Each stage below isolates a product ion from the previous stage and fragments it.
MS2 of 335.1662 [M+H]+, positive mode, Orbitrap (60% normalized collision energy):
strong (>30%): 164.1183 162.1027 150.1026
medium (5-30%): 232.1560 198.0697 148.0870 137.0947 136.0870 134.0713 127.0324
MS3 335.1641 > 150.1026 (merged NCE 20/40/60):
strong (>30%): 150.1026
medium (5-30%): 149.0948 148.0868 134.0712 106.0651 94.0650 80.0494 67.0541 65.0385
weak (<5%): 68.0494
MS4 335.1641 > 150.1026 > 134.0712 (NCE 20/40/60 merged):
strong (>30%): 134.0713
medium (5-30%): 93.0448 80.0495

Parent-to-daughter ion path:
C15H23N6OS+ -(C7H11N3OS)-> C8H12N3+ -(CH4)-> C7H8N3+
- Which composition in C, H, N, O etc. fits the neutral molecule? C15H22N6OS
- Structure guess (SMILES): CCc1c(C)ncnc1N1CCN(c2nc(COC)ns2)CC1
